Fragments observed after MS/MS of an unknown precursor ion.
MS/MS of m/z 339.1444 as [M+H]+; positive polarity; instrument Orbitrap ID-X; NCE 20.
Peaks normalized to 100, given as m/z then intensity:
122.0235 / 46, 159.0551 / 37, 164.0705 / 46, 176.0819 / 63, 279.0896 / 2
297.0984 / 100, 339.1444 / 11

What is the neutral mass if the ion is [M+H]+? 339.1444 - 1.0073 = 338.1371 Da.
Even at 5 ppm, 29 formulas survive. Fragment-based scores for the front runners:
C13H19ClN8O +0.3 ppm, 99%
C18H18N4O3 -2.3 ppm, 100%
C9H20FN8O3P -2.6 ppm, 87%
Parsimony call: C18H18N4O3 (-2.3 ppm, RDBE 12) beats C13H19ClN8O, which covers the fragments equally but needs more heteroatom kinds.
Key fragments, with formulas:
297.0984 C15H13N4O3+, loss of propene (C3H6)
176.0819 C9H10N3O+, loss of C9H9NO2
164.0705 C9H10NO2+, loss of C9H9N3O
159.0551 C9H7N2O+, loss of C9H12N2O2
122.0235 C6H4NO2+, loss of C12H15N3O
Explained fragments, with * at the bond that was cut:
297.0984 *Oc1ccc(C(=O)NCc2nccnc2-c2ccco2)cn1
176.0819 *NCc1nccnc1-c1ccco1
164.0705 *C(=O)c1ccc(OC(C)C)nc1
159.0551 *Cc1nccnc1-c1ccco1
The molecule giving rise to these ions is CC(C)Oc1ccc(C(=O)NCc2nccnc2-c2ccco2)cn1 (C18H18N4O3).
